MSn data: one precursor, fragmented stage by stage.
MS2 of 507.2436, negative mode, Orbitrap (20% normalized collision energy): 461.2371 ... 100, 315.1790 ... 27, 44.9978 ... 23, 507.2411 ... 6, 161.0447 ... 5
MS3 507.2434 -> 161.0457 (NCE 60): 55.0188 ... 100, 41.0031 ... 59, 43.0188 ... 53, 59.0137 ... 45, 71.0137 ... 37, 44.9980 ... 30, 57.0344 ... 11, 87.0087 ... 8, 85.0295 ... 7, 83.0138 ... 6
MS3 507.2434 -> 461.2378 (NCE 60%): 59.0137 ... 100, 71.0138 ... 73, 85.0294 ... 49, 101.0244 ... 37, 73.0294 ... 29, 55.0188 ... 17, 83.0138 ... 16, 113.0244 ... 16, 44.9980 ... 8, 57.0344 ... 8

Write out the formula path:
C23H39O12- -(C17H30O7)-> C6H9O5-
C23H39O12- -(CH2O2)-> C22H37O10-
adduct	[M+HCOO]-
formula	C22H38O10
class	Organic oxygen compounds > Organooxygen compounds > Carbohydrates and carbohydrate conjugates
smiles	CC1=CCC(C(C)(C)OC2OC(COC3OC(C)C(O)C(O)C3O)C(O)C(O)C2O)CC1
